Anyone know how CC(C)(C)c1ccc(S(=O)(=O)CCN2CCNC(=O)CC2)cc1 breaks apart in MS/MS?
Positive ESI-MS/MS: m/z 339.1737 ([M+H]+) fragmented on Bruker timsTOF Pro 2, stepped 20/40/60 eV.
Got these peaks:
strong (>30%): 297.1636 [C15H25N2O2S+] 339.1742 [C17H27N2O3S+]
medium (5-30%): 85.0761 [C4H9N2+] 98.0602 [C5H8NO+] 133.1018 [C10H13+] 254.1217 [C13H20NO2S+] 268.1372 [C14H22NO2S+]
weak (<5%): 70.0651 [C4H8N+] 72.0682 [C3H8N2+] 99.0920 [C5H11N2+] 105.0704 147.1172 181.0687 [C10H13OS+] 197.0637 [C10H13O2S+] 299.1630 322.1484 [C17H24NO3S+]
CCS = 189.6
